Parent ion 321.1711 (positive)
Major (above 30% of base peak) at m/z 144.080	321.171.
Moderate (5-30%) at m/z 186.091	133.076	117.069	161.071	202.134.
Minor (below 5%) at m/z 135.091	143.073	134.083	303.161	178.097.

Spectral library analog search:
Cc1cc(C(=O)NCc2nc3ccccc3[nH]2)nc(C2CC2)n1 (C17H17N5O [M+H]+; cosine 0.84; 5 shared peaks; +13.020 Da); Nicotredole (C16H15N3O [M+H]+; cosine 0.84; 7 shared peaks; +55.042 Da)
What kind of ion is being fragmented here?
[M+H]+
Formula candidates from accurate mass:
C19H20N4O (+0.4 ppm), C13H25ClF4N2 (-1.3 ppm), C9H18F2N10O (+1.6 ppm), C8H23ClF2N8O (-4.1 ppm), C18H24O5 (+4.5 ppm); 14 CHNOPSFCl formulas within 5 ppm
Top-ranked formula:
C19H20N4O
Determine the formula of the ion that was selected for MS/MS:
C19H21N4O+
Groups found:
amide, benzene ring, indole, pyrimidine
Proposed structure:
O=C(NCCc1c[nH]c2ccccc12)c1ncnc2c1CCCC2
Which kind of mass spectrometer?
Orbitrap ID-X
CE:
NCE 20/30/45/60 merged
